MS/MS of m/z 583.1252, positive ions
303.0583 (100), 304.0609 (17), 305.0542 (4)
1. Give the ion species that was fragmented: [2M+Na]+
2. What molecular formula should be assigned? C13H13FN2O2S
3. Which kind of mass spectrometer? Bruker timsTOF Pro 2
4. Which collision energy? 20 eV
5. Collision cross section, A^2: 234.3
